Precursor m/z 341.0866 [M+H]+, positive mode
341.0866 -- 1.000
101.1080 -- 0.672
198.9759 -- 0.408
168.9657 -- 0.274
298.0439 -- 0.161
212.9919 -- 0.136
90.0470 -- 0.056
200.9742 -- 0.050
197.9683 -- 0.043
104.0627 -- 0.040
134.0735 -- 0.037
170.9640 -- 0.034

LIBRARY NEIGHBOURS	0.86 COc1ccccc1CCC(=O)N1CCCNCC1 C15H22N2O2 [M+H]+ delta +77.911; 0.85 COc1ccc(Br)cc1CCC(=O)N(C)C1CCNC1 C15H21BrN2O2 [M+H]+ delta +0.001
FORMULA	C15H21BrN2O2
FRAGMENTS	298.0439 C13H17BrNO2+, 212.9919 C9H10BrO+, 198.9759 C8H8BrO+, 168.9657 C7H6Br+, 101.1080 C5H13N2+
SMILES	COc1ccc(Br)cc1CCC(=O)N1CCCNCC1
NAME	3-(5-bromo-2-methoxyphenyl)-1-(1,4-diazepan-1-yl)propan-1-one
INSTRUMENT	Bruker timsTOF Pro 2
COLLISION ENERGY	20/40/60 eV combined
CCS	163.0
